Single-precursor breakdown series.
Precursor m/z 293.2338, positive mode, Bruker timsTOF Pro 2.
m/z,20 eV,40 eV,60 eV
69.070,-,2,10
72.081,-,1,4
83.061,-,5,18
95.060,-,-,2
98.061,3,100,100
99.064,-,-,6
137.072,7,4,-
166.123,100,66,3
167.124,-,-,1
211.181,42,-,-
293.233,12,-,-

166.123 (C10H16NO+) rules the low-energy spectrum, and 98.061 (C5H8NO+) rules the high-energy one.
Q: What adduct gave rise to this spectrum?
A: [M+H]+
Q: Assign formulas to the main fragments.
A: 211.181 C12H23N2O+; 166.123 C10H16NO+; 98.061 C5H8NO+; 83.061 C4H7N2+
Q: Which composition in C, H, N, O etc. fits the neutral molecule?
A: C16H28N4O
Q: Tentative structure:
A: Cc1cnn(CCC(=O)N(CCN(C)C)C2CCCC2)c1
